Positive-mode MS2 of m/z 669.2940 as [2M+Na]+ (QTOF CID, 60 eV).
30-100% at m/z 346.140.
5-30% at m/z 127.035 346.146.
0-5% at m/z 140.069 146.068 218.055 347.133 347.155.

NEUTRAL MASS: 323.1521
FORMULA: C20H21NO3
GROUPS: amide; methoxy; benzene ring; furan
SMILES: COc1cc(CC(=O)NC(C)c2cc3ccccc3o2)ccc1C
